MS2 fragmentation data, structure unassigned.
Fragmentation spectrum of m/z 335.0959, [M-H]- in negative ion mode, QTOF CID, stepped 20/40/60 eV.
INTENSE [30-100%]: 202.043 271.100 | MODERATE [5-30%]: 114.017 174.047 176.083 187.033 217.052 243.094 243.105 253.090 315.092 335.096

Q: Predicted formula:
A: C15H14F2N4O3
Q: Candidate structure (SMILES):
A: O=C(O)c1cn[nH]c1C1CCCCN1C(=O)c1ncc(F)cc1F
